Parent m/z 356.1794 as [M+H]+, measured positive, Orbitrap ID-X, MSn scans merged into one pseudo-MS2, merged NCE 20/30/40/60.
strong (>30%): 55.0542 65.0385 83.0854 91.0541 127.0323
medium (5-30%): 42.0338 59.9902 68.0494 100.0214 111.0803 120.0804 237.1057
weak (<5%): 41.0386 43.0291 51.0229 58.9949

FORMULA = C20H25N3OS
FRAGMENTS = 127.0323 C5H7N2S+, 91.0541 C7H7+, 83.0854 C6H11+
DIAGNOSTIC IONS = 91.0541 = benzyl/tropylium
GROUPS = amide, tertiary amine, benzene ring, thiazole
SMILES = O=C(Nc1nc2c(s1)CN(Cc1ccccc1)CC2)C1CCCCC1
NAME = N-{5-BENZYL-4H,5H,6H,7H-[1,3]THIAZOLO[5,4-C]PYRIDIN-2-YL}CYCLOHEXANECARBOXAMIDE
